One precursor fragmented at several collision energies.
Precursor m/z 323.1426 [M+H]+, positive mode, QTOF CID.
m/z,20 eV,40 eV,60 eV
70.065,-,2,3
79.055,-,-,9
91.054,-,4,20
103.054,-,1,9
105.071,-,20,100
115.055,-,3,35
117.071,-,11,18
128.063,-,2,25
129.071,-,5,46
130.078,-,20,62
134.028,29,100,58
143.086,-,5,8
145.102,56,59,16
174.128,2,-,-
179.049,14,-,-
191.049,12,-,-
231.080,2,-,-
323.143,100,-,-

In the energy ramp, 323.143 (C16H23N2O3S+) starts as the base peak and 105.071 (C8H9+) ends as it.
1. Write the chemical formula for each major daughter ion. 145.102 C11H13+, 134.028 C4H8NO2S+, 130.078 C10H10+, 129.071 C10H9+, 128.063 C10H8+, 117.071 C9H9+, 115.055 C9H7+, 105.071 C8H9+
2. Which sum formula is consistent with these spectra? C16H22N2O3S
3. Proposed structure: Cc1cccc(C2CCCN2C(=O)CN2CCCS2(=O)=O)c1
